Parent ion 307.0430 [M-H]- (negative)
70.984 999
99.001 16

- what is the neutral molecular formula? C13H13ClN4OS
- Structure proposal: O=C(Nc1cnns1)N1CCCC1c1ccccc1Cl
- Which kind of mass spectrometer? Bruker timsTOF Pro 2
- Which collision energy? 60 eV
- Collision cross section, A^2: 171.6
